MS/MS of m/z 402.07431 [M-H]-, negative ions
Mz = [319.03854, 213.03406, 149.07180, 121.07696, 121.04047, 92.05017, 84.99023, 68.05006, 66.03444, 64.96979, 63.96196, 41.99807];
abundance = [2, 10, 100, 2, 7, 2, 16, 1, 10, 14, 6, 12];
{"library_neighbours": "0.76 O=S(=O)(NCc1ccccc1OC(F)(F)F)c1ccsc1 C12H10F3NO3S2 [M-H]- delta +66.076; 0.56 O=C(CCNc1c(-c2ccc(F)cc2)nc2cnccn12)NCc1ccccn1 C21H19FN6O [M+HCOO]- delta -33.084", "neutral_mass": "403.0814", "candidate_formulas": "C16H16F3N3O4S (+0.6 ppm), C15H27Cl2NO3S2 (+1.6 ppm), C12H23F5NO2PS2 (-3.0 ppm), C20H22NO2PS2 (-3.4 ppm), C24H18ClNOS (+4.5 ppm); 100 CHNOPSFCl formulas within 5 ppm", "formula": "C16H16F3N3O4S", "fragments": "149.07180 C8H9N2O-, 84.99023 CF3O-, 64.96979 HO2S-", "diagnostic_ions": "41.99807 = cyanate", "rdbe": "9", "name": "1-OXO-N-{[4-(TRIFLUOROMETHOXY)PHENYL]METHYL}-1H,2H,3H,4H,5H-PYRROLO[1,2-A][1,4]DIAZEPINE-8-SULFONAMIDE", "smiles": "O=C1NCCCn2cc(S(=O)(=O)NCc3ccc(OC(F)(F)F)cc3)cc21", "instrument": "Orbitrap ID-X", "collision_energy": "NCE 60%"}
